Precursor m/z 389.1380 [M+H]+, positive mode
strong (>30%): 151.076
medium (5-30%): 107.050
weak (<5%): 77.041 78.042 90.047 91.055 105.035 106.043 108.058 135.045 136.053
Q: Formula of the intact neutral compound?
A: C19H21ClN4O3
Q: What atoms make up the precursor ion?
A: C19H22ClN4O3+
Q: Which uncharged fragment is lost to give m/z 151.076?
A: C10H11ClN4O
Q: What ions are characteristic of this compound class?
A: 107.050 = hydroxybenzyl
Q: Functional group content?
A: amide, methoxy, benzene ring, pyrazole, aryl chloride
Q: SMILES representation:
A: COc1ccc(Cn2ncc(C)c2NC(=O)c2cc(Cl)cn2C)cc1OC
Q: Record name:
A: 4-chloro-N-{1-[(3,4-dimethoxyphenyl)methyl]-4-methyl-1H-pyrazol-5-yl}-1-methyl-1H-pyrrole-2-carboxamide
Q: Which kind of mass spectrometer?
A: Bruker timsTOF Pro 2
Q: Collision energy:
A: 20/40/60 eV combined
Q: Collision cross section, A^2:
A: 279.1
